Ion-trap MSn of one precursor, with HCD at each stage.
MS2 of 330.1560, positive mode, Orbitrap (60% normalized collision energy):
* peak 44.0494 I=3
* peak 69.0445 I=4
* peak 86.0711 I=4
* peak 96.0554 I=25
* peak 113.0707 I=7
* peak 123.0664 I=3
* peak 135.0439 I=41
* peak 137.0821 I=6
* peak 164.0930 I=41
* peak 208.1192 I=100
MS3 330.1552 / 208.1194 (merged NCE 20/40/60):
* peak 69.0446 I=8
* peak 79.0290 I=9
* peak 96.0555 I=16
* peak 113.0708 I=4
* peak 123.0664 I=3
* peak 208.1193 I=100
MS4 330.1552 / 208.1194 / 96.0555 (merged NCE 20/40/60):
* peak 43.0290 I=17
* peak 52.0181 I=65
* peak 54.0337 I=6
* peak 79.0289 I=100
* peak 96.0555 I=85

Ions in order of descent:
C16H20N5O3+, minus C7H6O2 gives C9H14N5O+
Question: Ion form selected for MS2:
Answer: [M+H]+
Question: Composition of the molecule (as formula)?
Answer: C16H19N5O3
Question: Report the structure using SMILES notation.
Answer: Nc1nc(N2CCOCC2)nc(N)c1Cc1ccc2c(c1)OCO2
Question: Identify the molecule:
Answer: 6-amino-5-(1,3-benzodioxol-5-ylmethyl)-2-(4-morpholinyl)-4-pyrimidinylamine
